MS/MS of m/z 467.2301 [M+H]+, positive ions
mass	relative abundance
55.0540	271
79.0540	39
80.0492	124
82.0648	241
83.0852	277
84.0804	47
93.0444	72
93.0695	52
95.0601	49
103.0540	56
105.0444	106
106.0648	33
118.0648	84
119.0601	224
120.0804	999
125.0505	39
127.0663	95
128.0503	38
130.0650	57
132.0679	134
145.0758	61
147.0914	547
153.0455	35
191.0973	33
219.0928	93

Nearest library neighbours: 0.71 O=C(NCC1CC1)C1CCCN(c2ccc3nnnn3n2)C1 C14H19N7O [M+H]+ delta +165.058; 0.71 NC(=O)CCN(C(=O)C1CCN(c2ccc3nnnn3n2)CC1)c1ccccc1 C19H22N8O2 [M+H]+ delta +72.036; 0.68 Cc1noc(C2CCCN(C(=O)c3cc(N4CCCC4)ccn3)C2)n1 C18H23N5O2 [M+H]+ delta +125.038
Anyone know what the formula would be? C23H27FN8O2
Do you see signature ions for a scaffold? 84.0804 = tetrahydropyridinium (piperidine type)
SMILES: C1CCCC(C(=O)Nc2cc(NC(=O)C3CCN(c4ccc5nnnn5n4)CC3)ccc2F)C1
Which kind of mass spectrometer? Orbitrap ID-X
Which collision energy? 60% (normalized)
